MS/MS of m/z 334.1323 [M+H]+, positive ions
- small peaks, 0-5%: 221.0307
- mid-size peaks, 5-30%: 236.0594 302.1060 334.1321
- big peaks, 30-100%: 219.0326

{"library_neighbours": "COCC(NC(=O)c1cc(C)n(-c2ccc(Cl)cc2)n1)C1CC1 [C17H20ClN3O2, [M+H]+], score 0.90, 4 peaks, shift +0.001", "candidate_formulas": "C8H22ClFN7O2P (+1.5 ppm), C17H20ClN3O2 (+1.9 ppm), C16H20N3O3P (+2.4 ppm), C13H18F3N5S (+4.6 ppm), C11H22ClF2N3O4 (-5.0 ppm); 59 CHNOPSFCl formulas within 10 ppm", "formula": "C17H20ClN3O2", "neutral_losses": "CH4O (methanol) to 302.1060", "rdbe": "9", "smiles": "COCC(NC(=O)c1cn(C)nc1-c1ccccc1Cl)C1CC1", "instrument": "Bruker timsTOF Pro 2", "collision_energy": "20 eV"}
